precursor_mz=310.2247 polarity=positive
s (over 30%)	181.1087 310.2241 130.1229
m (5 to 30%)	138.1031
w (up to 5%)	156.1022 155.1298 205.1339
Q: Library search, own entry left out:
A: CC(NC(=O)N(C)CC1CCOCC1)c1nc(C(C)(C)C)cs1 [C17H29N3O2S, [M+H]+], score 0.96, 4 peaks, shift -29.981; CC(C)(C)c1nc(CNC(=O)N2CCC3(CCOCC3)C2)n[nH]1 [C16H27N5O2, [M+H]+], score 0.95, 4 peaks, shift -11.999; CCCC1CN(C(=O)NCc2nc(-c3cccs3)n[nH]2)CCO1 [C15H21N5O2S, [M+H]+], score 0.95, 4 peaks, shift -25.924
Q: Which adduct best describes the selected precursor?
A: [M+H]+
Q: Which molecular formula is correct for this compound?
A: C15H27N5O2
Q: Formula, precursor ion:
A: C15H28N5O2+
Q: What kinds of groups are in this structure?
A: urea; morpholine
Q: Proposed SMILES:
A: CCC1(C)CN(C(=O)NCc2n[nH]c(C(C)(C)C)n2)CCO1
Q: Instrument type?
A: Bruker timsTOF Pro 2
Q: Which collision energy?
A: 20 eV
